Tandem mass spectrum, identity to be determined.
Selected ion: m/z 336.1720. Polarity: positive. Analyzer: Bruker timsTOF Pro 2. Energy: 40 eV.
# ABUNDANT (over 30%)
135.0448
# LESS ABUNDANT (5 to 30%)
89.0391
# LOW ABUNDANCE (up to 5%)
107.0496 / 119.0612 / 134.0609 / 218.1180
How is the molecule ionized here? [M+H]+. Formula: C20H21N3O2. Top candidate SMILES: O=C(c1cccc(CO)c1)N1CCCC(n2cnc3ccccc32)C1. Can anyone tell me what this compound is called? {3-[3-(1H-1,3-benzodiazol-1-yl)piperidine-1-carbonyl]phenyl}methanol.
